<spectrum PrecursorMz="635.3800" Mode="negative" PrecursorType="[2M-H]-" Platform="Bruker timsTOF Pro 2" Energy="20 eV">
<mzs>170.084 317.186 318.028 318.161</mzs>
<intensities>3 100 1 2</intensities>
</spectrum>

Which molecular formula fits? C18H26N2O3. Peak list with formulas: 317.186 C18H25N2O3-. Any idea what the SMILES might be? CCC1CN(Cc2cccc(C(=O)O)c2)CC1N1CCOCC1.
